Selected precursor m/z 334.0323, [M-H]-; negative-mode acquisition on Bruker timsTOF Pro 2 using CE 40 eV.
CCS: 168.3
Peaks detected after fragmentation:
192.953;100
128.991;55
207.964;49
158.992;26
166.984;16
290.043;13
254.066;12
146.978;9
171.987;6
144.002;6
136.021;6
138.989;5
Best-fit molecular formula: C13H15ClFNO4S. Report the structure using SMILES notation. CCC1C(C(=O)O)CCN1S(=O)(=O)c1ccc(F)cc1Cl.
